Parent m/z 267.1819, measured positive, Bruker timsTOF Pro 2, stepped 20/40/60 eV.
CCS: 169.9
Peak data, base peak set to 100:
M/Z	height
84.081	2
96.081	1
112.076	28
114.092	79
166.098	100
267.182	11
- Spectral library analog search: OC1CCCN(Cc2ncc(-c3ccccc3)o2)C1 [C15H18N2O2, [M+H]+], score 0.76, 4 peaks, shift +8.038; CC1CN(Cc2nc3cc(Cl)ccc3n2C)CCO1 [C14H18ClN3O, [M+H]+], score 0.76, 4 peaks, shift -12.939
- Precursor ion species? [M+H]+
- exact_mass_neutral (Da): 266.1743
- Elemental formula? C13H22N4O2
- Assign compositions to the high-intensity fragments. 166.098 C8H12N3O+, 114.092 C6H12NO+, 112.076 C6H10NO+
- Is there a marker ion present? 84.081 = tetrahydropyridinium (piperidine type)
- What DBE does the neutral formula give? 5
- What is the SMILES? OC1CCN(Cc2nnc(N3CCCCC3)o2)CC1
